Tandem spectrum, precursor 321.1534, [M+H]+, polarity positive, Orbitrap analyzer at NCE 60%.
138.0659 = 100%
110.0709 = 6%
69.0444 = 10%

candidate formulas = C13H19F3N4O2 (+0.4 ppm), C11H24N6OS2 (+2.6 ppm), C8H20ClF3N8 (+3.0 ppm); 18 CHNOPSFCl formulas within 5 ppm
formula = C13H19F3N4O2
smiles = Cc1cc(NC(=O)N2CCCC(O)(C(F)(F)F)CC2)n(C)n1
